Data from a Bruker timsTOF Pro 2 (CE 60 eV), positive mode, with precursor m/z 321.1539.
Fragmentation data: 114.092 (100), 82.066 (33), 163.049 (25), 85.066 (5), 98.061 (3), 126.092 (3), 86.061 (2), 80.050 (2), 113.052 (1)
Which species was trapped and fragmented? [M+H]+
Provide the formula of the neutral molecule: C13H19F3N4O2
Compound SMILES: COCC1(C(N)=O)CCCN1Cc1nccn1CC(F)(F)F
